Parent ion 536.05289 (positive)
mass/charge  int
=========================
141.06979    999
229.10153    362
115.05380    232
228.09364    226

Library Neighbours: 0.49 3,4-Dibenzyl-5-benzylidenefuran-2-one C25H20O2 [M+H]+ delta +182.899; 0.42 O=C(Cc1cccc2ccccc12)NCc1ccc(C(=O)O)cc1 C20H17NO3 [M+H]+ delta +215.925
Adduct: [M+H]+
Formula: C27H22BrNO4S
Class: Phenylpropanoids and polyketides > Cinnamic acids and derivatives
Smiles: COc1ccc(Br)cc1S(=O)(=O)NC(=O)C=Cc1ccccc1Cc1ccc2ccccc2c1
Instrument: Orbitrap ID-X
Collision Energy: NCE 60
